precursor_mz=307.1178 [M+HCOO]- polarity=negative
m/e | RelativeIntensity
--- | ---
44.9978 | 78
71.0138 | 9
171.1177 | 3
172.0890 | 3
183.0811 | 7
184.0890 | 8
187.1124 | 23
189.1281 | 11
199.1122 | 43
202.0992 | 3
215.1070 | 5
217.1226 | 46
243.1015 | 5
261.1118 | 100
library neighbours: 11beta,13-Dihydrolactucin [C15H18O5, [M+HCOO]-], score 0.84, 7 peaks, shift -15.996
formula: C15H18O4
class: Terpene lactones
smiles: C=C1C(=O)OC2CC3(C)C(O)C(=O)C=C(C)C3CC12
name: 8-hydroxy-5,8a-dimethyl-3-methylidene-3a,4,4a,8,9,9a-hexahydrobenzo[f][1]benzofuran-2,7-dione
instrument: Orbitrap ID-X, MSn scans merged into one pseudo-MS2
collision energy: merged NCE 15/20/40/60
